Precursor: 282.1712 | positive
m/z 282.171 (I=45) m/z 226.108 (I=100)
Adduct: [M+H]+
Formula: C16H19N5
Precursor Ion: C16H20N5+
Fragments: 226.108 C12H12N5+
Class: Pyrazoles
Groups: benzene ring, pyrazole, pyrimidine
Smiles: Cc1ccc(-c2nn(C(C)(C)C)c3ncnc(N)c23)cc1
Instrument: Orbitrap ID-X
Collision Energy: 20% (normalized)
